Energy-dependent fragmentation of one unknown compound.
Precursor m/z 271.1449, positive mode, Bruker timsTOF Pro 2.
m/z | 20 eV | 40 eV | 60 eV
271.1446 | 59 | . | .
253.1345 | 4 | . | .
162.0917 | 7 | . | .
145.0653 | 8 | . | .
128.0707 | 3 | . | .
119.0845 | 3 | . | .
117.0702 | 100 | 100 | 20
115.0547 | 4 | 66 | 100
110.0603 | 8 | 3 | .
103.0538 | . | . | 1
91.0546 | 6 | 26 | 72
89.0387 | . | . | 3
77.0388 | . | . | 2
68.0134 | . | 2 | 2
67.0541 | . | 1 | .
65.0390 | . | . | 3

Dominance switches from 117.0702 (C9H9+) to 115.0547 (C9H7+) across the collision energy range.
How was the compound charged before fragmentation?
[M+H]+
Which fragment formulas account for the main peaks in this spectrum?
117.0702 C9H9+; 115.0547 C9H7+; 91.0546 C7H7+
Candidate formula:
C16H18N2O2
Resolved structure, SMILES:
c1ccc(C2(c3nc(CC4CCCO4)no3)CC2)cc1
